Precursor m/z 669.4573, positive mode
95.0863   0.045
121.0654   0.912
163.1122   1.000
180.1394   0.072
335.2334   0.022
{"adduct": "[2M+H]+", "formula": "C19H30N2O3", "fragments": "180.1394 C11H18NO+, 163.1122 C11H15O+, 121.0654 C8H9O+", "rdbe": "6", "smiles": "CC(C)Oc1ccc(CCNC(=O)NC2CCC(CO)CC2)cc1", "name": "3-{2-[4-(propan-2-yloxy)phenyl]ethyl}-1-[(1s,4s)-4-(hydroxymethyl)cyclohexyl]urea", "instrument": "Bruker timsTOF Pro 2", "collision_energy": "60 eV", "ccs": "270.8"}
